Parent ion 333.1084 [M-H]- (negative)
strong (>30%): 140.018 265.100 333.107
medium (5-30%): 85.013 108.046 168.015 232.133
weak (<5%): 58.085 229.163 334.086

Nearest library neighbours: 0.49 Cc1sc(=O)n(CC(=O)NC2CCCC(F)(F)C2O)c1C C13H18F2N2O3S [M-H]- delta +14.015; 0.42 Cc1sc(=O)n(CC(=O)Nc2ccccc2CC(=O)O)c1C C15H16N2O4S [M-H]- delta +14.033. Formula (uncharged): C14H20F2N2O3S. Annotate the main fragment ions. 140.018 C6H6NOS-. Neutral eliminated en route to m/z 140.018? C8H13F2NO2. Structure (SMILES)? Cc1sc(=O)n(CC(=O)NC2CCC(OC(F)F)CC2)c1C. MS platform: Bruker timsTOF Pro 2. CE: stepped 20/40/60 eV. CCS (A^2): 178.9.
